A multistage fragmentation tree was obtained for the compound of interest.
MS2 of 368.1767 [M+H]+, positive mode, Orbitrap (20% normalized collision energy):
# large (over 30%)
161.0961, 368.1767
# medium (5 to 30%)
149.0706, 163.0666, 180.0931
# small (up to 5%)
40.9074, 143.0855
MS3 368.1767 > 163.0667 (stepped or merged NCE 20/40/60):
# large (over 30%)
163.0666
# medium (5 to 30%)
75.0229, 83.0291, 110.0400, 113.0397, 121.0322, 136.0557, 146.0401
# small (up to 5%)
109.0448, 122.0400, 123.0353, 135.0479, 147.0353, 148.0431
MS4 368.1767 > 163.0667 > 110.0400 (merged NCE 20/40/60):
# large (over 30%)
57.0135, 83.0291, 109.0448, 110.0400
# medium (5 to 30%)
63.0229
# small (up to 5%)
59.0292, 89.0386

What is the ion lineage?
C21H23FN3O2+ -(C12H15NO2)-> C9H8FN2+ -(C3H3N)-> C6H5FN+
FORMULA: C21H22FN3O2
NAME: N-[(5-fluoro-1-methyl-1H-1,3-benzodiazol-2-yl)methyl]-4-phenyloxane-4-carboxamide
SMILES: c1(C2(C(=O)NCc3nc4cc(F)ccc4n3C)CCOCC2)ccccc1
